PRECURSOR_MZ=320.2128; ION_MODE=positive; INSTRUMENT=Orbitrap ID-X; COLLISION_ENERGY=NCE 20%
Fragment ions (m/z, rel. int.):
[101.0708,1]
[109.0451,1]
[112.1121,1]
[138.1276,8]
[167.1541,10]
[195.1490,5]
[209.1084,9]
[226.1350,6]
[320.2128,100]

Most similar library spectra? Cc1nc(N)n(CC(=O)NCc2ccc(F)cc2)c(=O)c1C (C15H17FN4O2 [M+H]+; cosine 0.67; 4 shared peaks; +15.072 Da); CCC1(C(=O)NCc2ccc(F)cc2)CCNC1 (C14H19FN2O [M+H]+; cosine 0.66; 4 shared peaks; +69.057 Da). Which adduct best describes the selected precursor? [M+H]+. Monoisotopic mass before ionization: 319.2060. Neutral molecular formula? C18H26FN3O. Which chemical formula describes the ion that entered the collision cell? C18H27FN3O+. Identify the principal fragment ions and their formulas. 226.1350 C11H17FN3O+, 209.1084 C11H14FN2O+, 195.1490 C11H19N2O+, 167.1541 C10H19N2+, 138.1276 C9H16N+. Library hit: 2-{1,4-diazaspiro[5.5]undecan-1-yl}-N-[(4-fluorophenyl)methyl]acetamide. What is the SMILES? O=C(CN1CCNCC12CCCCC2)NCc1ccc(F)cc1.
